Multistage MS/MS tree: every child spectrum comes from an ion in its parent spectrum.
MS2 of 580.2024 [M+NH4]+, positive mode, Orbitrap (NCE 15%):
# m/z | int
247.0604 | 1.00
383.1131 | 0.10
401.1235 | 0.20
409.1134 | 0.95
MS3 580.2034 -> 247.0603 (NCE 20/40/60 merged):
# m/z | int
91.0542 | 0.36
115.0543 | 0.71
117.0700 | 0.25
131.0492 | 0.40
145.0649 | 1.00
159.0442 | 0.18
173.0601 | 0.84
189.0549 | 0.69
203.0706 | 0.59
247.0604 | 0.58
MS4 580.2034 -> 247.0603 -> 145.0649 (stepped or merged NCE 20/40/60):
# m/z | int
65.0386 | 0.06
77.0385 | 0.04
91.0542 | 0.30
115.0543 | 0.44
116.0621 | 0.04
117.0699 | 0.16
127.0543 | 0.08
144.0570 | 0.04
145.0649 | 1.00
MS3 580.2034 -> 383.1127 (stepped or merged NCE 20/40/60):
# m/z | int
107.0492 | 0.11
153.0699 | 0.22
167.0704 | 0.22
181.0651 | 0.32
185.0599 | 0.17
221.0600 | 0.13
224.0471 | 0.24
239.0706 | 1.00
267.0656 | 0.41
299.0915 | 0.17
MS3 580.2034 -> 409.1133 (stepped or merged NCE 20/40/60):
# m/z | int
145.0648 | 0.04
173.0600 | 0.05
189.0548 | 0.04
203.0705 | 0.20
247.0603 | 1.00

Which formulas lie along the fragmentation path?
C27H34NO13+ -(C14H23NO8)-> C13H11O5+ -(C3H2O4)-> C10H9O+
C27H34NO13+ -(C6H15NO6)-> C21H19O7+
C27H34NO13+ -(C8H13NO3)-> C19H21O10+
Determine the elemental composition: C27H30O13. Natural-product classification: Shikimates and Phenylpropanoids > Lignans > Arylnaphthalene and aryltetralin lignans. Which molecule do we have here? alpha-peltatin-beta-D-glucoside. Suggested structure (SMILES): COc1cc(C2c3cc4c(c(OC5OC(CO)C(O)C(O)C5O)c3CC3COC(=O)C32)OCO4)cc(OC)c1O. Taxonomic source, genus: Podophyllum.
